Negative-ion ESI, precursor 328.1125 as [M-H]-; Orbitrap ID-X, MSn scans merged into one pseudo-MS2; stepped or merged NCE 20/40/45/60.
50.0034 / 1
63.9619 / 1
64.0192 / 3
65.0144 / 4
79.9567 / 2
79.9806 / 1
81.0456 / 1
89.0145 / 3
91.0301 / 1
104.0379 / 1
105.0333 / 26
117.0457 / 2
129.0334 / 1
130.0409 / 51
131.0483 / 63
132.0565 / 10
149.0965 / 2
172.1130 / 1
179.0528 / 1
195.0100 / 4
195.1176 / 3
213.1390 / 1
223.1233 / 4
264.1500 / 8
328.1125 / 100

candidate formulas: C17H19N3O2S (-0.1 ppm), C12H22F2NO5P (-1.8 ppm), C11H22Cl2FN5O (+3.7 ppm), C10H16FN9OS (+4.6 ppm); 25 CHNOPSFCl formulas within 5 ppm
formula: C17H19N3O2S
smiles: Cc1cc(C)c(C)c(S(=O)(=O)Nc2ccn3nccc3c2)c1C
